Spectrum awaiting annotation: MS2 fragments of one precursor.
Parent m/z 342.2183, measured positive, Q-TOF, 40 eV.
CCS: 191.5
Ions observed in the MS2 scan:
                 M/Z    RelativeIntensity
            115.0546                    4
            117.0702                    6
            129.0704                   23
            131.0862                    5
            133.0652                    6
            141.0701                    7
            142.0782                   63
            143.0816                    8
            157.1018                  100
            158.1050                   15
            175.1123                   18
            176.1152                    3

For [M+H]+ the neutral molecule weighs 342.2183 - 1.0073 = 341.2110.
Within 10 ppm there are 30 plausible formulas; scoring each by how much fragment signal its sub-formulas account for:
C20H27N3O2 +2.0 ppm, 90%
C13H24FN9O +6.6 ppm, 87%
C15H25F2N7 -8.6 ppm, 81%
C25H27N -9.7 ppm, 81%
C16H23N9 +9.9 ppm, 81%
Rather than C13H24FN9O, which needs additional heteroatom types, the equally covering C20H27N3O2 is selected (+2.0 ppm, RDBE 9).
Assign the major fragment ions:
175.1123 C12H15O+, loss of C8H13N3O
157.1018 C12H13+, loss of C8H15N3O2
142.0782 C11H10+, loss of C9H18N3O2
141.0701 C11H9+, loss of C9H19N3O2
131.0862 C10H11+, loss of C10H17N3O2
129.0704 C10H9+, loss of C10H19N3O2
117.0702 C9H9+, loss of C11H19N3O2
115.0546 C9H7+, loss of C11H21N3O2
Each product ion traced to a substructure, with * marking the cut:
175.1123 *C(=O)c1ccccc1C(C)(C)CC
117.0702 *c1ccccc1C(*)(C)C
115.0546 *c1ccccc1C(*)(C)C
Answer: rac-N-[(2R,3S)-2-(1-methyl-1H-pyrazol-4-yl)oxolan-3-yl]-2-(2-methylbutan-2-yl)benzamide; C20H27N3O2; CCC(C)(C)c1ccccc1C(=O)NC1CCOC1c1cnn(C)c1
